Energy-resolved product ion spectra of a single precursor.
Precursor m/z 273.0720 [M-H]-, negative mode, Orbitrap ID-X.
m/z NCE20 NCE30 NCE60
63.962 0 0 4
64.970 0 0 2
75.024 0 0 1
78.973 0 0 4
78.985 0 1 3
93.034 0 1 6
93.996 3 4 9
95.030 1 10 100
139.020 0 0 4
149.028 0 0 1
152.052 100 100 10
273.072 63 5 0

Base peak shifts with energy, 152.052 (C8H7FNO-) first, then 95.030 (C6H4F-) at the top of the ramp.
Question: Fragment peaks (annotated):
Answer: 152.052 C8H7FNO-; 95.030 C6H4F-
Question: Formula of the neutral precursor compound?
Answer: C11H15FN2O3S
Question: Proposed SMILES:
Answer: CN(CCNS(C)(=O)=O)C(=O)c1ccc(F)cc1
